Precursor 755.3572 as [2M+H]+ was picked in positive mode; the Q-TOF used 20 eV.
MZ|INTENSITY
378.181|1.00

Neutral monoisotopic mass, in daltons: 377.1739
Molecular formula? C22H23N3O3
Key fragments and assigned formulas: 378.181 C22H24N3O3+
